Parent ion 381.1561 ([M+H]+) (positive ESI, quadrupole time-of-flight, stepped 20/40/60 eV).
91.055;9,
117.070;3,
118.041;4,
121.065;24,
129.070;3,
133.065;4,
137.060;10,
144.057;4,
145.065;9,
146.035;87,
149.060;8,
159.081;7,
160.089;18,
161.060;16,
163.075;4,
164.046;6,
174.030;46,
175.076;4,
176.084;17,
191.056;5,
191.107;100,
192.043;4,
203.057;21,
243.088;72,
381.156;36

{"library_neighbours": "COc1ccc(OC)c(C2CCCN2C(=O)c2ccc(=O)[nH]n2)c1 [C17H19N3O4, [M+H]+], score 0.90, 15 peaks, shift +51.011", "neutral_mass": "380.1485", "candidate_formulas": "C20H20N4O4 (+1.0 ppm), C10H26F2N6O3S2 (+3.3 ppm), C18H17FN8O (-5.6 ppm), C14H25ClN4O6 (+6.7 ppm); 109 CHNOPSFCl formulas within 10 ppm", "formula": "C20H20N4O4", "fragments": "243.088 C12H11N4O2+, 191.107 C12H15O2+, 174.030 C8H4N3O2+, 146.035 C7H4N3O+, 121.065 C8H9O+", "rdbe": "13", "smiles": "COc1ccc(OC)c(C2CCCN2C(=O)c2cc3c(=O)[nH]cnc3cn2)c1", "name": "6-[2-(2,5-dimethoxyphenyl)pyrrolidine-1-carbonyl]-3H,4H-pyrido[3,4-d]pyrimidin-4-one"}
